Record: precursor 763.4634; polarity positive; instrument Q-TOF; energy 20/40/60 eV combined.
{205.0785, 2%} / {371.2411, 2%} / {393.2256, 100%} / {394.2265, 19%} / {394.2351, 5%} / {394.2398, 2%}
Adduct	[2M+Na]+
Formula	C21H30N4O2
